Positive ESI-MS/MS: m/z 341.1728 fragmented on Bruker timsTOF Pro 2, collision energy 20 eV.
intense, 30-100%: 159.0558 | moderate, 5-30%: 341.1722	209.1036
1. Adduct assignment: [M+H]+
2. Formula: C17H20N6O2
3. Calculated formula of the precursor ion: C17H21N6O2+
4. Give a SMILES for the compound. COC1CN(C(=O)c2cnn3ccc(C)cc23)CC1c1cn(C)nn1
